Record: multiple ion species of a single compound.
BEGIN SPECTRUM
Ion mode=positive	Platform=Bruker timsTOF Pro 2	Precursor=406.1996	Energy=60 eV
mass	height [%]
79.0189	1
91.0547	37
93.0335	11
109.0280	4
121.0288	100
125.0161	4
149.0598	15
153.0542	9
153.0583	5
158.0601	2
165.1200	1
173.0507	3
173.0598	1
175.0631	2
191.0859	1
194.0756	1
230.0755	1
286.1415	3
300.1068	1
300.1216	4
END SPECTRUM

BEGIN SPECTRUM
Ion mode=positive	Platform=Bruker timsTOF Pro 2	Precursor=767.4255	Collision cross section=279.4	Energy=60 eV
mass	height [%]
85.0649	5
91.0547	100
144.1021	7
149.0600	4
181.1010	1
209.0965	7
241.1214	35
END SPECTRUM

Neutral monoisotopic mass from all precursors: 383.2104 from 406.1996 as [M+Na]+, 383.2091 from 767.4255 as [2M+H]+.
1. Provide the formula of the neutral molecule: C23H29NO4
2. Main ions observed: from the [2M+H]+ precursor, 241.1214 C16H17O2+; 209.0965 C15H13O+; 144.1021 C7H14NO2+; 91.0547 C7H7+; 85.0649 C5H9O+
3. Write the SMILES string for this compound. C(Oc1ccc(C(C)NC(=O)CC2CCCCO2)cc1OC)c1ccccc1
